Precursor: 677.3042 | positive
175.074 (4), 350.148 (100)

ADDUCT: [2M+Na]+
NEUTRAL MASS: 327.1583
FORMULA: C18H21N3O3
RDBE: 10
SMILES: Cc1nc(C2CCCN2C(=O)c2cccc3c2OC(C)C3C)no1
INSTRUMENT: Bruker timsTOF Pro 2
COLLISION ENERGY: 40 eV
CCS: 250.1
